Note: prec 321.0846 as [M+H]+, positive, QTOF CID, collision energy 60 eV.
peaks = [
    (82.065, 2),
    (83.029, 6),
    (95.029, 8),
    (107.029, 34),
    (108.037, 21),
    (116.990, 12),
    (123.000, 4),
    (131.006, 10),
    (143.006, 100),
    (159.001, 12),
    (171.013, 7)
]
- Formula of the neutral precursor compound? C13H18ClFN2O2S
- Can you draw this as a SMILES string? CNC1CCN(S(=O)(=O)c2cc(C)c(F)cc2Cl)CC1
